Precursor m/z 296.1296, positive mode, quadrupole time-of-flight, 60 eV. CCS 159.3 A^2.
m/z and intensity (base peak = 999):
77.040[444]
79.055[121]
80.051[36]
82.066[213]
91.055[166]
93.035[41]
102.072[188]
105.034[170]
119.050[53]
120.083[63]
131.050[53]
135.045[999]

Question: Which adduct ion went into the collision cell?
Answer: [M+H]+
Question: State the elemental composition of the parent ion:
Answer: C15H19FNO4+
Question: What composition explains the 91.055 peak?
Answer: C4H8FO+
Question: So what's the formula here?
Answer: C15H18FNO4
Question: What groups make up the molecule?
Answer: amide, alcohol, benzene ring, pyrrolidine
Question: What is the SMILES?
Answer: O=C(CCc1cccc2c1OCO2)N1CC(F)CC1CO
Question: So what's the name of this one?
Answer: 3-(1,3-dioxaindan-4-yl)-1-[(2S,4S)-4-fluoro-2-(hydroxymethyl)pyrrolidin-1-yl]propan-1-one
